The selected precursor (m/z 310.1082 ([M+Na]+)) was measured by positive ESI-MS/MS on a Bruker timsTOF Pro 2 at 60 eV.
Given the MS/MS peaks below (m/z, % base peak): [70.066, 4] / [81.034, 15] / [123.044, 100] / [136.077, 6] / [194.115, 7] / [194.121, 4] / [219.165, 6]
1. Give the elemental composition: C13H21NO4S
2. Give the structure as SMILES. CCS(=O)(=O)CC(C)N(C)C(=O)c1cc(C)oc1C
